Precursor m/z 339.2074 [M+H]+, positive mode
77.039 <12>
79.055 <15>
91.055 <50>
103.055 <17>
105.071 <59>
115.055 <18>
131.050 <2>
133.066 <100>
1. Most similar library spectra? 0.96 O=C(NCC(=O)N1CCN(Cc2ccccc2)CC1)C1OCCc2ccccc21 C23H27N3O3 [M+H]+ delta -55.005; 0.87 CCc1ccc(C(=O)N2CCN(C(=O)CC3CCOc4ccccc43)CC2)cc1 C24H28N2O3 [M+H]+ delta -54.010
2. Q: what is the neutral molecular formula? C21H26N2O2
3. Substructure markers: 91.055 = benzyl/tropylium; 77.039 = phenyl
4. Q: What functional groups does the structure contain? amide, tertiary amine, benzene ring
5. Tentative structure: C(CN(Cc1ccccc1)C(=O)C1OCCc2ccccc21)N(C)C
6. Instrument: Bruker timsTOF Pro 2
7. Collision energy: 60 eV
8. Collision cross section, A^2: 179.8
